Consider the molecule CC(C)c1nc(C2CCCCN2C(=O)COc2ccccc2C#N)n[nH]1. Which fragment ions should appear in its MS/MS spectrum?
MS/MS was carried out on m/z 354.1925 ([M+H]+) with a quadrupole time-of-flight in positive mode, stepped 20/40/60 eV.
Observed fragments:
strong (>30%): 178.134 [C10H16N3+] 354.194 [C19H24N5O2+]
medium (5-30%): 84.081 [C5H10N+] 96.081 [C6H10N+] 112.087 [C5H10N3+] 125.093 132.045 [C8H6NO+] 138.103 [C7H12N3+] 162.103 [C9H12N3+] 164.119 [C9H14N3+] 221.140 [C11H17N4O+] 243.115
